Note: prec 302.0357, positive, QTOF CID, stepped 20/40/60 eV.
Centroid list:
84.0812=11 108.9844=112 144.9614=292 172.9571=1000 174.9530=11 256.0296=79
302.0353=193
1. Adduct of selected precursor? [M+H]+
2. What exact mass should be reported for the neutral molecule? 301.0272
3. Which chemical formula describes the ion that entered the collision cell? C13H14Cl2NO3+
4. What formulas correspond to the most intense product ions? 256.0296 C12H12Cl2NO+; 172.9571 C7H3Cl2O+; 144.9614 C6H3Cl2+; 108.9844 C6H2Cl+
5. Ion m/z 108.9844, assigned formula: C6H2Cl+
6. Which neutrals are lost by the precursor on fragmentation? CH2O2 (formic acid (or H2O + CO)) to 256.0296
7. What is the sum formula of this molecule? C13H13Cl2NO3
8. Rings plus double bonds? 7
9. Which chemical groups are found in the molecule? carboxylic acid, amide, benzene ring, pyrrolidine, aryl chloride
10. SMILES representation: CC1(C(=O)O)CCN(C(=O)c2ccc(Cl)cc2Cl)C1
